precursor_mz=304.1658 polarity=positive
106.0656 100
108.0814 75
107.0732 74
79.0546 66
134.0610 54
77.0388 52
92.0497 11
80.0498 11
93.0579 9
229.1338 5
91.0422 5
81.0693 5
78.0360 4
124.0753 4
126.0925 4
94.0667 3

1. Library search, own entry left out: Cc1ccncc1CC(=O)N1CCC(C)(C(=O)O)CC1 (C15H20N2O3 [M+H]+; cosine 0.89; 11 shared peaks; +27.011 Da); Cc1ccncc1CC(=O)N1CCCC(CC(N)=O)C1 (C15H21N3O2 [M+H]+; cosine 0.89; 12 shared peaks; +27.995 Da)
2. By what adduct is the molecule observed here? [M+H]+
3. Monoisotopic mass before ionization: 303.1583
4. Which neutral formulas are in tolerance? C8H23ClFN7O2 (-0.2 ppm), C16H21N3O3 (+0.8 ppm), C11H24F3N3OS (-2.3 ppm); 20 CHNOPSFCl formulas within 10 ppm
5. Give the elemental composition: C16H21N3O3
6. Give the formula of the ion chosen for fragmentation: C16H22N3O3+
7. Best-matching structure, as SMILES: Cc1cncc(C)c1C(=O)N1CC2COCCC2(C(N)=O)C1
8. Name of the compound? (3aR,7aR)-2-(3,5-dimethylpyridine-4-carbonyl)-octahydropyrano[3,4-c]pyrrole-7a-carboxamide
9. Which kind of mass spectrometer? Bruker timsTOF Pro 2
10. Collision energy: 60 eV
11. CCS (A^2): 172.1
